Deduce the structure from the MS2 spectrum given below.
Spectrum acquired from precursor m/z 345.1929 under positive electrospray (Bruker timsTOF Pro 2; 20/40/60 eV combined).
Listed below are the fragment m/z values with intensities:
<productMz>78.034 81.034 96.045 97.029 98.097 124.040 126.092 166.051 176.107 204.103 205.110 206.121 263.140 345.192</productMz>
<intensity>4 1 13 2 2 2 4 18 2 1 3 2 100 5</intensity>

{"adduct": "[M+H]+", "formula": "C18H24N4O3", "smiles": "c1cc(C(=O)N2CCCCC2Cn2cc(C)cn2)oc1CNC(C)=O"}
